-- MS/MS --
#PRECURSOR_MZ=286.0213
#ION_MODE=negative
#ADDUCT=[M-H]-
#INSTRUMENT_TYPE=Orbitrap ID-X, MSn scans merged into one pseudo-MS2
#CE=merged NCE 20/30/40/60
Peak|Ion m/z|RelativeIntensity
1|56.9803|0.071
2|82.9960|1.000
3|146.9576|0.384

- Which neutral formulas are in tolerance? C11H13NO4S2 (-0.1 ppm), C6H14ClN5O2S2 (+2.9 ppm), C6H8F3N5O3S (-4.9 ppm); 22 CHNOPSFCl formulas within 5 ppm
- Which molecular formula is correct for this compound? C11H13NO4S2
- Neutral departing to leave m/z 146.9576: C7H9NO2
- Structural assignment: C=CCN(CC=C)S(=O)(=O)c1ccsc1C(=O)O
